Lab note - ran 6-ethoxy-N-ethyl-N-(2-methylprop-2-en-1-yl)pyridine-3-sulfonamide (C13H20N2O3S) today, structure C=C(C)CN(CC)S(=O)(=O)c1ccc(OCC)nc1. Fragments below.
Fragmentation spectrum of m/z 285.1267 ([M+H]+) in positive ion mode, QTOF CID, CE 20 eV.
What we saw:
mz,abundance,Ion
98.097,292,C6H12N+
160.007,61,C5H6NO3S+
188.038,36,C7H10NO3S+
201.033,43,C7H9N2O3S+
257.096,1000,C11H17N2O3S+
285.127,735,C13H21N2O3S+
